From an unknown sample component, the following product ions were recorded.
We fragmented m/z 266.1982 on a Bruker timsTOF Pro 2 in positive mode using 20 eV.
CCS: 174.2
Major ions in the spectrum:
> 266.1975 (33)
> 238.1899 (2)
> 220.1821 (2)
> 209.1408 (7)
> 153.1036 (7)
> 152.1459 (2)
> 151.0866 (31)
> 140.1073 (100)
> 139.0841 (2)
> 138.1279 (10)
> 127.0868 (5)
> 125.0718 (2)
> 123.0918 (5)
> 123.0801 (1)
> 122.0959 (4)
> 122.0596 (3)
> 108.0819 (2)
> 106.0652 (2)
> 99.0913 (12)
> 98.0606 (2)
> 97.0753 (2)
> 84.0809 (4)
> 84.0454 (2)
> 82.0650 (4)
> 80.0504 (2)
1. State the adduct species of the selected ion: [M+H]+
2. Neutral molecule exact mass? 265.1903
3. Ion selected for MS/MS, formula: C13H24N5O+
4. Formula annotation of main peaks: 209.1408 C10H17N4O+, 151.0866 C8H11N2O+, 127.0868 C6H11N2O+, 123.0918 C7H11N2+, 99.0913 C5H11N2+
5. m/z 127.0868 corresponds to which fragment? C6H11N2O+
6. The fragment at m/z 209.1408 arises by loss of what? C3H7N
7. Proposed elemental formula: C13H23N5O
8. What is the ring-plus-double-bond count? 5
9. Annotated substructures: amide; secondary amine; piperazine
10. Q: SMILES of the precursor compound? CC(C)CCn1cc(C(=O)N2CCNC(C)C2)nn1
11. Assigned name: 3-methyl-1-[1-(3-methylbutyl)-1H-1,2,3-triazole-4-carbonyl]piperazine
